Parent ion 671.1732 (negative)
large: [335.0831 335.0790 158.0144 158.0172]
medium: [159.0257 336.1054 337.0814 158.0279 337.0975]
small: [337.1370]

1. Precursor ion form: [2M-H]-
2. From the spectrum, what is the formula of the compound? C14H16N4O4S
3. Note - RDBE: 9
4. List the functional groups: amide; aniline nitrogen; sulfonamide; benzene ring; pyrazole
5. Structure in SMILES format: [nH]1nc(C)c(S(=O)(=O)N2CC(C(N)=O)Oc3ccccc32)c1C
6. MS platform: Bruker timsTOF Pro 2
7. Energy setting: 40 eV
8. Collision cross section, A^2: 233.9
